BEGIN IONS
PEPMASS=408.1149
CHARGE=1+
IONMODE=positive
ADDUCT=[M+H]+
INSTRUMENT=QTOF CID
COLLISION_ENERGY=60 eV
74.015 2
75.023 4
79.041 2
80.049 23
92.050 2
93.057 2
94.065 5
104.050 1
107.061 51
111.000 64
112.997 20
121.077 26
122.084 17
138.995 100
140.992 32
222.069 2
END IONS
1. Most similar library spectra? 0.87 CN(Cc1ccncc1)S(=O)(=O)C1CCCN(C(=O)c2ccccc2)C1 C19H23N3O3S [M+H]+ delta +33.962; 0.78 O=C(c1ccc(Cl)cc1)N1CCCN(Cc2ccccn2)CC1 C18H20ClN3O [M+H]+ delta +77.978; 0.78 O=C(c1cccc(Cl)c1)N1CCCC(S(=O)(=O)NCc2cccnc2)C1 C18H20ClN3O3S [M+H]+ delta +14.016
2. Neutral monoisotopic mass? 407.1070
3. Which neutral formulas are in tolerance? C18H14FN9S (-0.2 ppm), C20H17F4N3S (-0.8 ppm), C19H22ClN3O3S (+1.4 ppm), C17H18FN5O4S (+3.1 ppm), C14H23Cl2N7OS (+3.5 ppm); 177 CHNOPSFCl formulas within 10 ppm
4. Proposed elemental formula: C19H22ClN3O3S
5. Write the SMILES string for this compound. CN(Cc1ccncc1)S(=O)(=O)C1CCCN(C(=O)c2cccc(Cl)c2)C1
